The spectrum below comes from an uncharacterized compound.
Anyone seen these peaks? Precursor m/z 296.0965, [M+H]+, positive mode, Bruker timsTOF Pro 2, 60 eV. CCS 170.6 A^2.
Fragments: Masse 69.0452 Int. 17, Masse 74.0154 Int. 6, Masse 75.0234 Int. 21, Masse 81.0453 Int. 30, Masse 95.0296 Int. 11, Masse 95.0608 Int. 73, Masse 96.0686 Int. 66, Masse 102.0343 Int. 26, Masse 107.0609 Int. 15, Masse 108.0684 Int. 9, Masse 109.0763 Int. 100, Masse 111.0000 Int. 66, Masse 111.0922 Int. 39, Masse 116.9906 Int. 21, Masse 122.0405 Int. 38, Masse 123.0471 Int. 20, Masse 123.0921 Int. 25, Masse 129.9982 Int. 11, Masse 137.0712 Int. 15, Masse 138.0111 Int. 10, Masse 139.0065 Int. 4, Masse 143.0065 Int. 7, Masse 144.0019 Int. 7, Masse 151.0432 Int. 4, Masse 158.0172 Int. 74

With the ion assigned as [M+H]+, the free molecule has mass 296.0965 - 1.0073 = 295.0892.
Formula: C14H15ClFN3O, +1.5 ppm, RDBE 8 (one of 38 candidates at 10 ppm).
Fragment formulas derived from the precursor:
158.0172 C7H6ClFN+, loss of C7H10N2O
123.0921 C7H11N2+, loss of C7H5ClFNO
122.0405 C7H5FN+, loss of C7H11ClN2O
111.0922 C6H11N2+, loss of C8H5ClFNO
111.0000 C6H4Cl+, loss of C8H12FN3O
109.0763 C6H9N2+, loss of C8H7ClFNO
96.0686 C5H8N2+, loss of C9H8ClFNO
95.0608 C5H7N2+, loss of C9H9ClFNO
75.0234 C6H3+, loss of C8H13ClFN3O
Solution: N-(5-chloro-2-fluorophenyl)-2-[2-(propan-2-yl)-1H-imidazol-1-yl]acetamide (C14H15ClFN3O), SMILES CC(C)c1nccn1CC(=O)Nc1cc(Cl)ccc1F.
